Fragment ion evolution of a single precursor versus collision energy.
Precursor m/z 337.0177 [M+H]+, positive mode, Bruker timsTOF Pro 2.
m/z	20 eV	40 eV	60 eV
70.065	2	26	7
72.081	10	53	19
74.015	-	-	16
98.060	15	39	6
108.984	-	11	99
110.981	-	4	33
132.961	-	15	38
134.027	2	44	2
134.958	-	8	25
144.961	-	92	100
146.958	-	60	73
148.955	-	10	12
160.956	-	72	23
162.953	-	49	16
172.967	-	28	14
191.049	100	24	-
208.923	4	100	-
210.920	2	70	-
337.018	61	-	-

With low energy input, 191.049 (C6H11N2O3S+) is the prominent product ion; with high energy input, 144.961 (C6H3Cl2+) is.
{"formula": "C12H14Cl2N2O3S", "smiles": "O=C(CNS(=O)(=O)c1c(Cl)cccc1Cl)N1CCCC1"}
